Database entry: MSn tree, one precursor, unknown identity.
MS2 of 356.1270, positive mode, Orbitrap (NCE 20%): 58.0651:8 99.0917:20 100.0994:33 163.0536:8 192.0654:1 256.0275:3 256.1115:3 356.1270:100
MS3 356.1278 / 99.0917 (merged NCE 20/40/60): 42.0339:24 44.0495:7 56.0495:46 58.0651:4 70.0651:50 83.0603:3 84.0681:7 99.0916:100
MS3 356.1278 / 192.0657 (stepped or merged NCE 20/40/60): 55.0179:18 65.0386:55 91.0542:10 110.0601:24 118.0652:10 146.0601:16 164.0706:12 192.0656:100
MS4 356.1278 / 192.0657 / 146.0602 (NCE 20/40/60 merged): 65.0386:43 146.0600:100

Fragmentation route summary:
C15H22N3O5S+, minus C10H11NO5S gives C5H11N2+
C15H22N3O5S+, minus C5H12N2O2S gives C10H10NO3+, minus CH2O2 gives C9H8NO+
The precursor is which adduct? [M+H]+. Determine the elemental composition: C15H21N3O5S. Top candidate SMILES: CN1CCN(S(=O)(=O)c2ccc(NC(=O)CCC(=O)O)cc2)CC1.
